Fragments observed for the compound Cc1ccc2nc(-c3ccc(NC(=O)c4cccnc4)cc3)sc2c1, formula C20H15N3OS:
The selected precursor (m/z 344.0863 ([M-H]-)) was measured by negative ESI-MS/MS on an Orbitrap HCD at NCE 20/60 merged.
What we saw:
strong (>30%): 344.086 [C20H14N3OS-]
medium (5-30%): 41.998 [CNO-]
weak (<5%): 265.043 [C15H9N2OS-] 240.048
